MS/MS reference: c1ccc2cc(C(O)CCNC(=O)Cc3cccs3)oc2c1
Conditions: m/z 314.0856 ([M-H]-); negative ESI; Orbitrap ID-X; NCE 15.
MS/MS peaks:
strong (>30%): 41.9980 [CNO-] 140.0168 [C6H6NOS-] 314.0846 [C17H16NO3S-]
medium (5-30%): 117.0341 [C8H5O-] 173.0599 [C11H9O2-] 190.0863 [C11H12NO2-] 196.0428 [C9H10NO2S-]
